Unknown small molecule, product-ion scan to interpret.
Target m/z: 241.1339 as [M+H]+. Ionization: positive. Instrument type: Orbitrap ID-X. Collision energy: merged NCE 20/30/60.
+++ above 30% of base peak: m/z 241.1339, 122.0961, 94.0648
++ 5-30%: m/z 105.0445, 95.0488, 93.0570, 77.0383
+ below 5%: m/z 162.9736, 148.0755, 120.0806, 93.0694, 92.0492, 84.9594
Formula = C15H16N2O
Smiles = c1cc(NC(=O)Nc2ccccc2)ccc1CC
Name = INH14
